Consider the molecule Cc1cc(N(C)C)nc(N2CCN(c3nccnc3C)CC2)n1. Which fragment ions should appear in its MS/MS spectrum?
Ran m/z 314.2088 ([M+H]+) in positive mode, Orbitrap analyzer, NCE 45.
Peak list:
small [below 5%] | 91.054 / 93.045 / 109.076 / 154.097 / 162.102
medium [5-30%] | 150.102 / 204.149 / 205.145 / 314.209
large [above 30% of base peak] | 136.087 / 179.129
